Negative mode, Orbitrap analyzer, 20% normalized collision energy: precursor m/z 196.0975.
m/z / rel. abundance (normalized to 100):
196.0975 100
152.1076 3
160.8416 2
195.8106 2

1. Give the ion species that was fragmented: [M-H]-
2. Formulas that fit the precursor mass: C8H17F2NS (-1.0 ppm), C10H15NO3 (-2.1 ppm), C5H16ClN5O (+2.2 ppm)
3. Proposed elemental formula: C10H15NO3
4. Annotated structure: C1(=O)CCCCC2(C(=O)O)CCCN12
